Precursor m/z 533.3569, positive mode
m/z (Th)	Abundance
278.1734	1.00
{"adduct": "[2M+Na]+", "formula": "C14H25NO3", "instrument": "Bruker timsTOF Pro 2", "collision_energy": "20/40/60 eV combined", "ccs": "237.9"}
